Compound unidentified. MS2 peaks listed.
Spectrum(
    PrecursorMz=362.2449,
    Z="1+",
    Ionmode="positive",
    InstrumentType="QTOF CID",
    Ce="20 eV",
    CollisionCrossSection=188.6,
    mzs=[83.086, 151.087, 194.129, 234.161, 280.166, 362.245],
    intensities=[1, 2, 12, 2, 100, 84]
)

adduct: [M+H]+
formula: C20H31N3O3
smiles: CCC(OC1CCCCC1)C(=O)N1CCN(c2cc(OC)ccn2)CC1
